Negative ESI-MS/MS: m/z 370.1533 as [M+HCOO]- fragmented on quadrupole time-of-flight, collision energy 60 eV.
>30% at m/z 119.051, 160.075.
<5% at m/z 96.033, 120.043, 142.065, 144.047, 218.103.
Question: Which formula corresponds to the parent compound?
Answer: C17H19N5O2
Question: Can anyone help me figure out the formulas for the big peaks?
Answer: 119.051 C8H7O-
Question: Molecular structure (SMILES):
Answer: CC(NC(=O)NCc1nnc2n1CCC2)c1cc2ccccc2o1
